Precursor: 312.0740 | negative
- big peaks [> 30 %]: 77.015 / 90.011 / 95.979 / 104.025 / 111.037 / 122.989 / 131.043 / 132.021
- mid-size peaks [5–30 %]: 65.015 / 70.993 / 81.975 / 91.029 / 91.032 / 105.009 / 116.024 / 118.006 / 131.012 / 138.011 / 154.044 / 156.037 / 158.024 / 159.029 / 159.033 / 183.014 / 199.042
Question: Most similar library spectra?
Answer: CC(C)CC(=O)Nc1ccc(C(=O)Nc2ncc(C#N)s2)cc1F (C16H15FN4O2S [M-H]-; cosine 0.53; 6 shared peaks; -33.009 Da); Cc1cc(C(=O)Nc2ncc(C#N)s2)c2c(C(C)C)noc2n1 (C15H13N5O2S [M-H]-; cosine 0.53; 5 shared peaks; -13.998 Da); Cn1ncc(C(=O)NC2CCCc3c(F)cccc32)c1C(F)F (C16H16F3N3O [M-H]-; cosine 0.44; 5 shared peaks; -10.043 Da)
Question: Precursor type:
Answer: [M-H]-
Question: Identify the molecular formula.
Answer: C12H13F2N5OS
Question: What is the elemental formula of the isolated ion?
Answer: C12H12F2N5OS-
Question: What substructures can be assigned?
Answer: amide; pyrazole
Question: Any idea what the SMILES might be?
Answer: Cn1ncc(C(=O)Nc2nc(C3(C)CC3)ns2)c1C(F)F
Question: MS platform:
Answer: Bruker timsTOF Pro 2
Question: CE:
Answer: 60 eV
Question: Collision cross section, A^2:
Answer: 171.6
